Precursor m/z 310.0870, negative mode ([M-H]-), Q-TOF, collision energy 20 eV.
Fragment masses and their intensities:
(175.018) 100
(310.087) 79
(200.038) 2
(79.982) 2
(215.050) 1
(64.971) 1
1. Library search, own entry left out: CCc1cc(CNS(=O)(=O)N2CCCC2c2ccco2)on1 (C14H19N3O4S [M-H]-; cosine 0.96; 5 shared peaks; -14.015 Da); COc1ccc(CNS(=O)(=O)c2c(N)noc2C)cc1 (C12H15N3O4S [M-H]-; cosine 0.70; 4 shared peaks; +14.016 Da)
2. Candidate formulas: C13H17N3O4S (+1.0 ppm), C12H19ClFNO5 (+2.2 ppm), C14H10FN7O (+3.8 ppm); 50 CHNOPSFCl formulas within 10 ppm
3. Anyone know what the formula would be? C13H17N3O4S
4. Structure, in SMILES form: c1c(C)noc1CNS(=O)(=O)N1CCCC1c1ccco1
